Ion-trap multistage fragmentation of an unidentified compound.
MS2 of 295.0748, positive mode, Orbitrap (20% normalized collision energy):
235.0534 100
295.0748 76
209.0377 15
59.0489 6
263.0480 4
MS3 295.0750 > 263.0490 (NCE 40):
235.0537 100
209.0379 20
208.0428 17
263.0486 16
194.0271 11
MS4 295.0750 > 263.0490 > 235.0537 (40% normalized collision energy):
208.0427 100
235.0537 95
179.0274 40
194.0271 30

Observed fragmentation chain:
C13H15N2O4S+ -(CH4O)-> C12H11N2O3S+ -(CO)-> C11H11N2O2S+
Which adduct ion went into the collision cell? [M+H]+. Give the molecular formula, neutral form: C13H14N2O4S. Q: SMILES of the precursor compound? O=C(Nc1nc2cc3c(cc2s1)OCCO3)C(C)OC.
